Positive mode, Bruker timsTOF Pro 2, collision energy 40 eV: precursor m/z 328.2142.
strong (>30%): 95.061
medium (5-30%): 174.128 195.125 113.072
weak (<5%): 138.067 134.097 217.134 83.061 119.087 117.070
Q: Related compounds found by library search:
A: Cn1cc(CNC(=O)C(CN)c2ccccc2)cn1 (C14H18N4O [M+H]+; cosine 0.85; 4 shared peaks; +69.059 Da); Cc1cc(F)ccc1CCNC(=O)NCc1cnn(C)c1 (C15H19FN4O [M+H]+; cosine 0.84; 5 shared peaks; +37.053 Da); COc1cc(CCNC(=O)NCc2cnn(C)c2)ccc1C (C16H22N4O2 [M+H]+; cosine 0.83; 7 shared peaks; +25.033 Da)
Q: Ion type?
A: [M+H]+
Q: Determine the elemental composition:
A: C18H25N5O
Q: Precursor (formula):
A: C18H26N5O+
Q: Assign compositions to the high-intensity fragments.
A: 195.125 C9H15N4O+, 174.128 C12H16N+, 95.061 C5H7N2+
Q: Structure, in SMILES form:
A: Cn1nccc1CNC(=O)NCC(C)N1CCc2ccccc2C1
